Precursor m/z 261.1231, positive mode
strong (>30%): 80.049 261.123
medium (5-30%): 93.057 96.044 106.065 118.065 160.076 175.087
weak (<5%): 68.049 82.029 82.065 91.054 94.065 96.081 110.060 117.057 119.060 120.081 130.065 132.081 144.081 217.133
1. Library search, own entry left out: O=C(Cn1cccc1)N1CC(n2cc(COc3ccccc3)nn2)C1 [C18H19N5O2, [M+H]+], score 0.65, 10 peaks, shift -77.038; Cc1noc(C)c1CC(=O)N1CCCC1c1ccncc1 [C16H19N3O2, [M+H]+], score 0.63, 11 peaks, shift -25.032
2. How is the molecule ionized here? [M+H]+
3. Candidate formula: C14H16N2O3
4. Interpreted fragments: 175.087 C10H11N2O+; 160.076 C10H10NO+; 132.081 C9H10N+; 118.065 C8H8N+; 106.065 C7H8N+; 96.044 C5H6NO+; 93.057 C6H7N+; 80.049 C5H6N+
5. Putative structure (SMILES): O=C(O)C1CCC(=O)N(C2CC2)C1c1ccncc1
6. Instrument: Orbitrap ID-X
7. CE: merged NCE 20/45/60
